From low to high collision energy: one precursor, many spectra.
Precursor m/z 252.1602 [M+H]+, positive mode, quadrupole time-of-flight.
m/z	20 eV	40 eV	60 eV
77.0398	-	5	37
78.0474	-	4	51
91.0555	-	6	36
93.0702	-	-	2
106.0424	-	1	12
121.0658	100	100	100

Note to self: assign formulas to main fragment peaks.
121.0658 C8H9O+; 106.0424 C7H6O+; 91.0555 C7H7+; 78.0474 C6H6+; 77.0398 C6H5+
Candidate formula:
C14H21NO3
Proposed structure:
COc1ccc(CNCC2(O)CCOCC2)cc1
